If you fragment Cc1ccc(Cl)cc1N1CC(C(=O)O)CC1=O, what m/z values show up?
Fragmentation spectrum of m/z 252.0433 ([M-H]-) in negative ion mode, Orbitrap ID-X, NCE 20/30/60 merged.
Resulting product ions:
+++ >30%: 99.0083 [C4H3O3-] 208.0529 [C11H11ClNO-] 252.0425 [C12H11ClNO3-]
++ 5-30%: 55.0186 [C3H3O-] 67.0185 [C4H3O-] 140.0269 [C7H7ClN-] 166.0061 [C8H5ClNO-] 222.0321 [C11H9ClNO2-]
